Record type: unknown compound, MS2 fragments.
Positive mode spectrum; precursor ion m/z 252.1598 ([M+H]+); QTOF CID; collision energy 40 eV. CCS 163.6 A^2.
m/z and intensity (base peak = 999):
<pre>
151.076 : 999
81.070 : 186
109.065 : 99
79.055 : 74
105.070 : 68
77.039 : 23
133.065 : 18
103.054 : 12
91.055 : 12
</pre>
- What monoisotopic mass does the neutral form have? 251.1521
- Annotate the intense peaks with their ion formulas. 151.076 C9H11O2+, 109.065 C7H9O+, 105.070 C8H9+, 81.070 C6H9+, 79.055 C6H7+
- Note: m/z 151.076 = C9H11O2+
- What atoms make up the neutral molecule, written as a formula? C14H21NO3
- Write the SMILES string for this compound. C1COC(CNC(=O)c2cc(C(C)C)oc2C)C1
